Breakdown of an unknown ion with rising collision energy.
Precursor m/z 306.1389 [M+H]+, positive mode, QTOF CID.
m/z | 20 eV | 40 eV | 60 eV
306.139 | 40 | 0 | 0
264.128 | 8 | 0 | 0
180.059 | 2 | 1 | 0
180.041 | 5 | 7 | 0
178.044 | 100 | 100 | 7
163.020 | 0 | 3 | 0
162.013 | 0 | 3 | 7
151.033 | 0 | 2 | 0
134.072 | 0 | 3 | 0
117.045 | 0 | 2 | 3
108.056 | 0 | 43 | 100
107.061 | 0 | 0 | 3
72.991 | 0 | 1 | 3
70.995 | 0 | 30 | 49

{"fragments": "178.044 C8H8N3S+", "formula": "C14H19N5OS", "smiles": "CC(=O)N1CCN(Cc2csc(-c3cnn(C)c3)n2)CC1"}
